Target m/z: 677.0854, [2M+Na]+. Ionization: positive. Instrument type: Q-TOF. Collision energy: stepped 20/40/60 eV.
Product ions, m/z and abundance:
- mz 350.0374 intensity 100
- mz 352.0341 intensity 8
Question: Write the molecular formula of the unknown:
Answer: C16H10FN3O2S
